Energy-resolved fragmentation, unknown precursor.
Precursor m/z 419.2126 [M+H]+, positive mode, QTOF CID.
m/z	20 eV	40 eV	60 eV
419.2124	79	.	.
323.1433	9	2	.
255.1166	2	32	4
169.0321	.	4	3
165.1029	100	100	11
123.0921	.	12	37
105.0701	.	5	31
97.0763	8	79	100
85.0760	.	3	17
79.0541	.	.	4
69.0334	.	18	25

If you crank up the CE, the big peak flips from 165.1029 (C9H13N2O+) to 97.0763 (C5H9N2+).
Q: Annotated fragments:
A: 165.1029 C9H13N2O+, 123.0921 C7H11N2+, 105.0701 C8H9+, 97.0763 C5H9N2+, 85.0760 C4H9N2+, 69.0334 C4H5O+
Q: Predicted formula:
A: C21H30N4O3S
Q: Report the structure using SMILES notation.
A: O=S(=O)(c1ccc(C)c(C)c1)N1CCN(C(=O)CC(C)n2nc(C)cc2C)CC1
